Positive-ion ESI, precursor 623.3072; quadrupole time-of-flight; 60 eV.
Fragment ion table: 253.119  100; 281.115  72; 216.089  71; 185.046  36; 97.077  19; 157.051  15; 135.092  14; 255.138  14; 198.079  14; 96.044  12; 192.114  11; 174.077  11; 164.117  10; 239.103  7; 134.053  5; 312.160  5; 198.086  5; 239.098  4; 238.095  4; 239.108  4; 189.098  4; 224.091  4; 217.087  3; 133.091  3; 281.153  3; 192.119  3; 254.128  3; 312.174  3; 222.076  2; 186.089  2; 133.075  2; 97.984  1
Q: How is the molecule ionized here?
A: [2M+H]+
Q: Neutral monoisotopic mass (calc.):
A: 311.1495
Q: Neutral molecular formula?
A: C15H17N7O
Q: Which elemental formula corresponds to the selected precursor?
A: C30H35N14O2+
Q: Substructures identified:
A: lactam, nitrile, pyrazole
Q: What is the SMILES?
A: Cc1c(C2C(Nc3cnc(C#N)cn3)CC(=O)N2C)cnn1C
